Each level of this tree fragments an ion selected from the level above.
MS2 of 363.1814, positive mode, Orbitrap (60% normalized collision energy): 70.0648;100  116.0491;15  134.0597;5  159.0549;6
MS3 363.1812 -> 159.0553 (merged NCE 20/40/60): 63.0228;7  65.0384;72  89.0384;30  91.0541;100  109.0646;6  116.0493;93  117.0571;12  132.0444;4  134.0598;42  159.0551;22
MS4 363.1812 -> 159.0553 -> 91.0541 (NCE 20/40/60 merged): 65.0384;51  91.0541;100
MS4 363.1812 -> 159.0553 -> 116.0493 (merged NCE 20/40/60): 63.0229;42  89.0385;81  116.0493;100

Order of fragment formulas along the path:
C21H23N4O2+ -(C12H16N2O)-> C9H7N2O+ -(C2N2O)-> C7H7+
C21H23N4O2+ -(C12H16N2O)-> C9H7N2O+ -(CHNO)-> C8H6N+
adduct	[M+H]+
formula	C21H22N4O2
smiles	Cc1ccc(NC(=O)N2CCCC2c2nc(-c3ccccc3C)no2)cc1
